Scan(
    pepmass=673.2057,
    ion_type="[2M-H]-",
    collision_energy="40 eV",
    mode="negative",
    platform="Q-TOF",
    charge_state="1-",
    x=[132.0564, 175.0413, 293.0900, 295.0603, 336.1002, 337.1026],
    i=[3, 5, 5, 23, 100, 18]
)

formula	C18H15N3O4
smiles	C=CCOc1ccc(C(=O)Nc2cccc(-c3noc(=O)[nH]3)c2)cc1
